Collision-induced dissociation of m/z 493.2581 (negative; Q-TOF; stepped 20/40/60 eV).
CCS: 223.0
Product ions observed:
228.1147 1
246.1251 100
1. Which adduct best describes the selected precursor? [2M-H]-
2. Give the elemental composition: C13H17N3O2
3. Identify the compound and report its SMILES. Oc1cncc(CNC(=O)C2CC(N)C3CC23)c1
